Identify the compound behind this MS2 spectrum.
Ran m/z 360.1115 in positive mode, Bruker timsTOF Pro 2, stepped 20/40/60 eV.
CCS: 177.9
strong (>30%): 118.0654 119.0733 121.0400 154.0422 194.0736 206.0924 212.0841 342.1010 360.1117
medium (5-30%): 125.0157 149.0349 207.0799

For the [M+H]+ case the neutral comes to 360.1115 - 1.0073 = 359.1042 Da.
Mass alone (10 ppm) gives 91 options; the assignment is C18H18ClN3O3, error +1.5 ppm, RDBE 11.
What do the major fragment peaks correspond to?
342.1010 C18H17ClN3O2+, loss of water (H2O)
212.0841 C11H15ClNO+, loss of C7H4N2O2
154.0422 C8H9ClN+, loss of C10H10N2O3
119.0733 C8H9N+, loss of C10H10ClN2O3
118.0654 C8H8N+, loss of C10H11ClN2O3
Best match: 3-{2-[2-(2-chlorophenyl)-5-methylmorpholin-4-yl]-2-oxoethyl}-5-methyl-1,2-oxazole-4-carbonitrile (C18H18ClN3O3), SMILES Cc1onc(CC(=O)N2CC(c3ccccc3Cl)OCC2C)c1C#N
